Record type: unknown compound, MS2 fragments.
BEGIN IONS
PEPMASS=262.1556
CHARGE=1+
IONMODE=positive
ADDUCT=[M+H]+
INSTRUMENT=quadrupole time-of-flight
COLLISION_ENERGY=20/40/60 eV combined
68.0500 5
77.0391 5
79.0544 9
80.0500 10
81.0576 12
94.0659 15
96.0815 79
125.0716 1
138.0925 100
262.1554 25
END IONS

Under [M+H]+, neutral M equals 262.1556 - 1.0073 = 261.1483 Da.
How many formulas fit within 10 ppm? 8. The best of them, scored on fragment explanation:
C7H19N9S -0.3 ppm, 100%
C14H19N3O2 +2.3 ppm, 100%
C7H16FN9O +8.2 ppm, 100%
Fragment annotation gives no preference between C14H19N3O2 and C7H19N9S; C14H19N3O2 is the formula (+2.3 ppm, RDBE 7).
Assign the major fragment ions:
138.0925 C8H12NO+, loss of C6H8N2O
96.0815 C6H10N+, loss of C8H10N2O2
94.0659 C6H8N+, loss of C8H12N2O2
81.0576 C5H7N+, loss of C9H13N2O2
80.0500 C5H6N+, loss of C9H14N2O2
Assign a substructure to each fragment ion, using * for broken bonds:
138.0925 *Cc1ncc(C(C)(C)C)o1
This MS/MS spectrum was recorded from CCc1cc(=O)n(Cc2ncc(C(C)(C)C)o2)cn1, which has the formula C14H19N3O2.
Remember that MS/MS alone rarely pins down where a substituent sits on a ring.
